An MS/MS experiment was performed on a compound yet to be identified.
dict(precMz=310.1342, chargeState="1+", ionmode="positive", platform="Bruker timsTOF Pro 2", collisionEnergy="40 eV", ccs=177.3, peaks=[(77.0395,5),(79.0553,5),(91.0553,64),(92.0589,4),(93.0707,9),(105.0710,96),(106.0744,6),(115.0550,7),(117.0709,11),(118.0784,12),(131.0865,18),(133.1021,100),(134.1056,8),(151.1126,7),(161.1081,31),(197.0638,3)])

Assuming [M+H]+, subtracting the adduct gives 310.1342 - 1.0073 = 309.1269 Da for the neutral.
Formula: C13H19N5O2S, +3.2 ppm, RDBE 7 (one of 34 candidates at 10 ppm).
Identify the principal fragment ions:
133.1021 C10H13+, loss of C3H7N5O2S
131.0865 C10H11+, loss of C3H9N5O2S
118.0784 C9H10+, loss of C4H10N5O2S
117.0709 C9H9+, loss of C4H11N5O2S
115.0550 C9H7+, loss of C4H13N5O2S
79.0553 C6H7+, loss of C7H13N5O2S
77.0395 C6H5+, loss of C7H15N5O2S; phenyl
Hence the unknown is c1cc(S(=O)(=O)NCc2nnn(C)n2)ccc1C(C)(C)C, corresponding to C13H19N5O2S.
